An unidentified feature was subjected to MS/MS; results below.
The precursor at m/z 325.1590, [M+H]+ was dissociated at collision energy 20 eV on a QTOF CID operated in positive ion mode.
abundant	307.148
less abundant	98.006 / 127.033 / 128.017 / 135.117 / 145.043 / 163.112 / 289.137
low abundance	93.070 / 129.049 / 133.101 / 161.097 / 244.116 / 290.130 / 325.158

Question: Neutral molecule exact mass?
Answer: 324.1508
Question: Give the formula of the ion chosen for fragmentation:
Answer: C16H25N2O3S+
Question: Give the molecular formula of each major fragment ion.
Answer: 307.148 C16H23N2O2S+; 163.112 C11H15O+; 145.043 C5H9N2OS+; 135.117 C10H15+; 127.033 C5H7N2S+
Question: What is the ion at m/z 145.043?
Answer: C5H9N2OS+
Question: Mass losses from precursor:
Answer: H2O (water) to 307.148
Question: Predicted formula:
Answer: C16H24N2O3S
Question: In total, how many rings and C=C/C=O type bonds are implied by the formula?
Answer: 6
Question: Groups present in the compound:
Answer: amide; alcohol; thiazole
Question: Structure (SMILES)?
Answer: O=C(NCc1nc(CO)cs1)C1CC(O)(C2CCCCC2)C1
